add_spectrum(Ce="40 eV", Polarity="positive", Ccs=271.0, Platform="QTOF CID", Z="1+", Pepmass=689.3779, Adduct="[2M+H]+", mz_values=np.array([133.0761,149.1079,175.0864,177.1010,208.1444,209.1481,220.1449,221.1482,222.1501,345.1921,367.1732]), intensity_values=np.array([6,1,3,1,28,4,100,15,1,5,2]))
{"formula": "C18H24N4O3", "smiles": "CCN1C(=O)CCC(CNC(=O)c2occc2C)C1c1cnn(C)c1"}
